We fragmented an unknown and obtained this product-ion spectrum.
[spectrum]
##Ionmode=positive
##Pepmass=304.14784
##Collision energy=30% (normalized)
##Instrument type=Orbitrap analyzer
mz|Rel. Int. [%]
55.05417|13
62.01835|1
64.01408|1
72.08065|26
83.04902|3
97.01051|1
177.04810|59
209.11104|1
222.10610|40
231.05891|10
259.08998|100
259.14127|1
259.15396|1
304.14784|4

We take [M+H]+, so the intact neutral weighs 304.14784 - 1.0073 = 303.1406 Da.
Of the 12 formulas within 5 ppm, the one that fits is C16H21N3OS (+0.1 ppm, RDBE 8).
Taking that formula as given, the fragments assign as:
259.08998 C14H15N2OS+, loss of dimethylamine or ethylamine (C2H7N)
231.05891 C12H11N2OS+, loss of C4H11N
222.10610 C11H16N3S+, loss of C5H6O
177.04810 C9H9N2S+, loss of C7H13NO
83.04902 C5H7O+, loss of C11H15N3S
72.08065 C4H10N+, loss of C12H12N2OS
55.05417 C4H7+, loss of C12H15N3OS
Observed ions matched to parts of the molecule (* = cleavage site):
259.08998 *CCN(C(=O)C1CCC1)c1nc2ccccc2s1
231.05891 *N(C(=O)C1CCC1)c1nc2ccccc2s1
222.10610 *N(CCN(C)C)c1nc2ccccc2s1
177.04810 *CCN(*)c1nc2ccccc2s1
Conclusion: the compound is C1CC(C(=O)N(CCN(C)C)c2nc3ccccc3s2)C1, formula C16H21N3OS.
